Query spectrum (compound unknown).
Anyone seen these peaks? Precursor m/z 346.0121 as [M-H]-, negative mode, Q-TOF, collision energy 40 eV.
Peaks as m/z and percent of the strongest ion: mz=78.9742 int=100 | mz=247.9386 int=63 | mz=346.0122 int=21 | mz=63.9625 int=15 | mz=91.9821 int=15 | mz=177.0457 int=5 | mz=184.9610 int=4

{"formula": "C13H18BrNO3S", "smiles": "O=S(=O)(Cc1ccc(Br)cc1)NCC1CCCC1O", "name": "1-(4-bromophenyl)-N-{[(1S,2R)-2-hydroxycyclopentyl]methyl}methanesulfonamide"}
